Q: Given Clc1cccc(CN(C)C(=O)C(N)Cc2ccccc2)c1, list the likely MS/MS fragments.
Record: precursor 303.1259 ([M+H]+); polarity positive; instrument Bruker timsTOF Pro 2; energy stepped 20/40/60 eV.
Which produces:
77.0391 6 C6H5+
89.0391 2 C7H5+
91.0548 4 C7H7+
93.0705 3 C7H9+
103.0549 26 C8H7+
120.0816 100 C8H10N+
125.0159 50 C7H6Cl+
156.0584 41 C8H11ClN+
244.0903 3 C15H15ClN+
303.1267 6 C17H20ClN2O+
Collision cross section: 174.9
